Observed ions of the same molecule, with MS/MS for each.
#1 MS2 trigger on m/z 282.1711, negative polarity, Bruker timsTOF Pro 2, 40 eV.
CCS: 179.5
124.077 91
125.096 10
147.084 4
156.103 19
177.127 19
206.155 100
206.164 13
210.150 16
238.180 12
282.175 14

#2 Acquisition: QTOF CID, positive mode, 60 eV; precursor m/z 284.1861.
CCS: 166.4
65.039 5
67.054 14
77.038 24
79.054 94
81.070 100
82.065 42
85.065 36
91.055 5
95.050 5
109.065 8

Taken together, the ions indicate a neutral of 283.1784 from 282.1711 as [M-H]-, 283.1788 from 284.1861 as [M+H]+.
{"formula": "C15H25NO4", "fragments": "from the [M-H]- precursor, 210.150 C12H20NO2-; 206.155 C13H20NO-; 177.127 C12H17O-; 156.103 C8H14NO2-; 124.077 C7H10NO-", "smiles": "COC1(C(=O)N2CCC(CC(=O)O)CC2)CCCCC1", "name": "2-[1-(1-methoxycyclohexanecarbonyl)piperidin-4-yl]acetic acid"}
